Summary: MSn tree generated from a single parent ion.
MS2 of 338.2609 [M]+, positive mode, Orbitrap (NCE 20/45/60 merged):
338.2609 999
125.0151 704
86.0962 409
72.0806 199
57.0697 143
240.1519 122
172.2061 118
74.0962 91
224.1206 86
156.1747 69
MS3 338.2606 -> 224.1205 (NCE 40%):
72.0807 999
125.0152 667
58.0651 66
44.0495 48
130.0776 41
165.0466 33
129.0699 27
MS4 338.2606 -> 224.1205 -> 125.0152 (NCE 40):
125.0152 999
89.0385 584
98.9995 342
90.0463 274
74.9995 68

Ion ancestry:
C21H37ClN+ -(C8H18)-> C13H19ClN+ -(C6H13N)-> C7H6Cl+
Anyone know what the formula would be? C21H37ClN+. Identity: Clofilium. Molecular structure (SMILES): CCCCCCC[N+](CC)(CC)CCCCc1ccc(Cl)cc1.
